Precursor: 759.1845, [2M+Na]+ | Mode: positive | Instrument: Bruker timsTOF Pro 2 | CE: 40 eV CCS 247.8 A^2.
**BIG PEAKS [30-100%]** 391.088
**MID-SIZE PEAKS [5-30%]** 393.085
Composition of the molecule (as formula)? C15H20N4O3S2
Which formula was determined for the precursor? C30H40N8NaO6S4+
